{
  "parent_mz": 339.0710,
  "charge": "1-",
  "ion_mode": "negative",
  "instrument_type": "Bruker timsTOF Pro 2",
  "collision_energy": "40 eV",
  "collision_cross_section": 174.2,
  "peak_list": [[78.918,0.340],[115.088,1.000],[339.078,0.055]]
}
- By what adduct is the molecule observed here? [M-H]-
- Suggest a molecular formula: C15H21BrN2O2
- Compound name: 2-[3-(4-bromo-3-methylphenyl)propanamido]-3-methylbutanamide
- Write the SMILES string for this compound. Cc1cc(CCC(=O)NC(C(N)=O)C(C)C)ccc1Br
